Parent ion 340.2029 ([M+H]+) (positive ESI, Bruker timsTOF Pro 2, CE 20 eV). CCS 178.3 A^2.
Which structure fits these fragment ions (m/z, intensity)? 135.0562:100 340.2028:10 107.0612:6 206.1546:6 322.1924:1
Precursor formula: C20H26N3O2+
Lost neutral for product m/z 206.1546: C7H6N2O
Give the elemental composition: C20H25N3O2
Annotation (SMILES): Cc1ccc(C)c(C2CN(C(=O)CCc3ccncn3)C(C)CO2)c1
